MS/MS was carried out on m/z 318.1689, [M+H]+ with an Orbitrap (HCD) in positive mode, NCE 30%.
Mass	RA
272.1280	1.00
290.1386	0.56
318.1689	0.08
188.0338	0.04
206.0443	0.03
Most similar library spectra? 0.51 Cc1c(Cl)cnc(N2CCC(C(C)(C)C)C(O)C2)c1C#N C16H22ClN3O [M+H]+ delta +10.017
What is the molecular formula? C18H23NO4
Which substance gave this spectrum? Ethyl 1-hexyl-4-hydroxy-2-oxo-1,2-dihydro-3-quinolinecarboxylate
Which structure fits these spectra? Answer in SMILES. CCCCCCn1c(=O)c(C(=O)OCC)c(O)c2ccccc21
